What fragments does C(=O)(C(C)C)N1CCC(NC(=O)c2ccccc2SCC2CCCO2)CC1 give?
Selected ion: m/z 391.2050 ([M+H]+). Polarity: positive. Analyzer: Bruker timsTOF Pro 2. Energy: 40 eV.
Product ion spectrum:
- Large, 30-100%: 84.0809 / 87.0442 / 137.0061
- Medium, 5-30%: 109.0112 / 135.0274 / 154.1236 / 305.1320
